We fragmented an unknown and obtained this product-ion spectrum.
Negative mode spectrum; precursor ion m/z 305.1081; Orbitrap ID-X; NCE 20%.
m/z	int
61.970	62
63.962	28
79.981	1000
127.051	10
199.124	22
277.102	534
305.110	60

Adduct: [M-H]-
Formula: C14H18N4O2S
Rdbe: 8
Smiles: NS(=O)(=O)CCc1cn(-c2cccc3c2CCCC3)nn1
